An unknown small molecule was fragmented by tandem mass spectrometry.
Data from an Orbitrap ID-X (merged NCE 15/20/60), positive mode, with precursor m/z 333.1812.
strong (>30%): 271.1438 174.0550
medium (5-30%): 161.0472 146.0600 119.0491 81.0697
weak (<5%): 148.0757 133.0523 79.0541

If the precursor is [M+H]+, then M = 333.1812 - 1.0073 = 332.1739 Da.
My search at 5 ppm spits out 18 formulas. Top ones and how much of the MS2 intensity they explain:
C9H26FN6O4P +0.6 ppm, 70%
C18H24N2O4 +1.0 ppm, 100%
C13H25ClN6O2 +3.5 ppm, 45%
C12H25N6O3P +4.1 ppm, 60%
Most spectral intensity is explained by C18H24N2O4; it sits at +1.0 ppm with RDBE 8.
Top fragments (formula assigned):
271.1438 C16H19N2O2+, loss of C2H6O2
174.0550 C10H8NO2+, loss of C8H17NO2
161.0472 C9H7NO2+, loss of C9H18NO2
146.0600 C9H8NO+, loss of C9H17NO3
81.0697 C6H9+, loss of C12H16N2O4
Cleavage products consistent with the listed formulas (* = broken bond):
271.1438 *C1(CNC(=O)c2cc3ccc(OC)cc3[nH]2)CCCC1
174.0550 *C(=O)c1cc2ccc(OC)cc2[nH]1
161.0472 *Oc1ccc2cc(C(*)=O)[nH]c2c1
146.0600 *c1cc2ccc(OC)cc2[nH]1
Result: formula C18H24N2O4, SMILES COc1ccc2cc(C(=O)NCC3(OCCO)CCCC3)[nH]c2c1
